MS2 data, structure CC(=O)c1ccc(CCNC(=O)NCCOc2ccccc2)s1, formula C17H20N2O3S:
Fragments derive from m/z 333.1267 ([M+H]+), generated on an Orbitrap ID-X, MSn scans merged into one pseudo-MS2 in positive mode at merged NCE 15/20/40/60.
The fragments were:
strong (>30%): 44.0494 [C2H6N+] 138.0911 [C8H12NO+]
medium (5-30%): 43.0178 [C2H3O+] 87.0551 [C3H7N2O+] 153.0367 [C8H9OS+] 170.0633 [C8H12NOS+] 239.0848 [C11H15N2O2S+] 333.1255 [C17H21N2O3S+]
